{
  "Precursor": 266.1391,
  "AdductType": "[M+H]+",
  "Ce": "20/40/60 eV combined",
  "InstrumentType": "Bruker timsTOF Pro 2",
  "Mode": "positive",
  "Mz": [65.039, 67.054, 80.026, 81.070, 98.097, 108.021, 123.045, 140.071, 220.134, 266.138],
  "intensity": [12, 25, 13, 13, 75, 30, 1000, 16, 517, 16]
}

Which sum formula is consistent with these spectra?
C14H19NO4
Propose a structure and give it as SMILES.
CCc1ccc(C(=O)NC2(C(=O)O)CCCCC2)o1
